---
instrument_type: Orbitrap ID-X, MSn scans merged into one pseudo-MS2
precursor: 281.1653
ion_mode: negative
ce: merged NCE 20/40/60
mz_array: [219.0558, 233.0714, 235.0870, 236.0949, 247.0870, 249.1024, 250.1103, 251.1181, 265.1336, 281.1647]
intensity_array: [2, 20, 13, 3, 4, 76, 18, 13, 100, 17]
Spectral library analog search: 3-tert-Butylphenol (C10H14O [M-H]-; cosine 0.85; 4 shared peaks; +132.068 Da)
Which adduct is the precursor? [M-H]-
Elemental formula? C18H22N2O
Predicted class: Phenylpropanes
Canonical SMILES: CC(C)(C)c1cc(C=C(C#N)C#N)cc(C(C)(C)C)c1O
Putative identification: Malonoben
